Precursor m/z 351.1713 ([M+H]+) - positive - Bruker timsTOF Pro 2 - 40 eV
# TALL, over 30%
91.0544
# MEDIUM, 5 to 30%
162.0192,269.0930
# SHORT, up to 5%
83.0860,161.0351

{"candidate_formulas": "C15H28Cl2N4O (0.0 ppm), C12H24FN6O3P (+2.5 ppm), C21H22N2O3 (+2.8 ppm); 55 CHNOPSFCl formulas within 10 ppm", "formula": "C21H22N2O3", "smiles": "O=C(c1ccc2oc(=O)[nH]c2c1)N(Cc1ccccc1)C1CCCCC1"}
